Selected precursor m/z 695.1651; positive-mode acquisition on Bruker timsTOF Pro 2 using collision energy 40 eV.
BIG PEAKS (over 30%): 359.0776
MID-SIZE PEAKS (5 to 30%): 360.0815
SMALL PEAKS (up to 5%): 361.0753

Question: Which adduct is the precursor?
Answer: [2M+Na]+
Question: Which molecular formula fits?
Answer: C16H17ClN2O4
